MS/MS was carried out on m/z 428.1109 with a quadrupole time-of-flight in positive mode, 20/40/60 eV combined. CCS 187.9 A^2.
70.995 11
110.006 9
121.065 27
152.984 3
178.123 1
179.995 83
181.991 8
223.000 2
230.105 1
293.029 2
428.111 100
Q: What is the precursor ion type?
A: [M+H]+
Q: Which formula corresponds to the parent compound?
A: C21H21N3O3S2
Q: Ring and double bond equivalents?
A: 13
Q: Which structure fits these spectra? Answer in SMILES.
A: COc1ccc(CCC2(C)NC(=O)N(Cc3csc(-c4ccsc4)n3)C2=O)cc1
